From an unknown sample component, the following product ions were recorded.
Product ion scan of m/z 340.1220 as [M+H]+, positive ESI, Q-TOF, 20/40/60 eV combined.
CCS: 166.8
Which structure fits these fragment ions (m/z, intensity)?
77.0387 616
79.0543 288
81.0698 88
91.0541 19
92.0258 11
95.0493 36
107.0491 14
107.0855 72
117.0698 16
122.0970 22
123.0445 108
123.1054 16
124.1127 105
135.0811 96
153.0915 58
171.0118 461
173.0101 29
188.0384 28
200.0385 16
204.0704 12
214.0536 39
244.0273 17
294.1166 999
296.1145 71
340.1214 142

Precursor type [M+H]+; M(neutral) = 340.1220 - 1.0073 = 339.1147 Da.
Note: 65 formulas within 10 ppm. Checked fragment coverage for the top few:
C14H15F2N5O3 +1.3 ppm, 99%
C16H21NO5S +2.0 ppm, 98%
C17H14FN5O2 +4.6 ppm, 100%
Tie-break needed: C16H21NO5S = C17H14FN5O2 on fragment coverage. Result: C16H21NO5S (+2.0 ppm, RDBE 7).
Reading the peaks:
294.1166 C15H20NO3S+, loss of formic acid (or H2O + CO) (CH2O2)
171.0118 C7H7O3S+, loss of C9H15NO2
123.0445 C7H7O2+, loss of C9H15NO3S
79.0543 C6H7+, loss of C10H15NO5S
77.0387 C6H5+, loss of C10H17NO5S; phenyl
Fragments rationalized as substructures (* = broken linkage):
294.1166 *C1CC2CCCCC2N1S(=O)(=O)c1ccccc1OC
171.0118 *S(=O)(=O)c1ccccc1OC
77.0387 *c1ccccc1*
Verdict: COc1ccccc1S(=O)(=O)N1C(C(=O)O)CC2CCCCC21 (formula C16H21NO5S).
